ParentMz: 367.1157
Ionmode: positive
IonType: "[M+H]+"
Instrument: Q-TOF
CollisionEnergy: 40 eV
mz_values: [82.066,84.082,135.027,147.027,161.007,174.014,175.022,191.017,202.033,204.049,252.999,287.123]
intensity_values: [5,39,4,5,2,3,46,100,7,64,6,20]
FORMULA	C17H22N2O3S2
GROUPS	amide, sulfone, secondary amine, benzene ring, piperidine, thiophene
NAME	3-(methanesulfonylmethyl)-N-methyl-N-(piperidin-4-yl)-1-benzothiophene-2-carboxamide
SMILES	CN(C(=O)c1sc2ccccc2c1CS(C)(=O)=O)C1CCNCC1
